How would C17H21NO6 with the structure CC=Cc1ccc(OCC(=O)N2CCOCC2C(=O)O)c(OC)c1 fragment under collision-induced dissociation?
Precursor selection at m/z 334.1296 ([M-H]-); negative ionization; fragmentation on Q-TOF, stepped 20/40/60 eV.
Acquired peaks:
m=148.053;h=100.0
m=163.076;h=92.7
m=221.081;h=40.6
CCS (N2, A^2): 201.1
